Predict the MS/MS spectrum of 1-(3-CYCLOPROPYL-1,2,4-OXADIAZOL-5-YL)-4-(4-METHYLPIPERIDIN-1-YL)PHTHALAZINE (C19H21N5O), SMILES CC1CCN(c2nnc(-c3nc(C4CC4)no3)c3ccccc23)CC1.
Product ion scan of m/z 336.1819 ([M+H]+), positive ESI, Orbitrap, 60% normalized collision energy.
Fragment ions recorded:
98.0958 100
56.0491 68
226.1222 44
69.0694 36
42.0336 23
129.0439 22
55.0539 21
129.0691 17
115.0535 17
142.0643 16
70.0646 12
156.0800 12
41.0383 11
156.0548 10
96.0801 9
